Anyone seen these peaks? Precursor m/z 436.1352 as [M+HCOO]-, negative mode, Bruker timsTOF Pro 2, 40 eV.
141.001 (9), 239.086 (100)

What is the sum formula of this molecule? C19H22FN3O3S
Fragment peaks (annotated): 239.086 C11H15N2O2S-, 141.001 C6H5O2S-
In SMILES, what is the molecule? C1CCN(S(=O)(=O)c2ccccc2)CCN1C(=O)NCc1ccccc1F
Proposed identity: 4-(benzenesulfonyl)-N-[(2-fluorophenyl)methyl]-1,4-diazepane-1-carboxamide
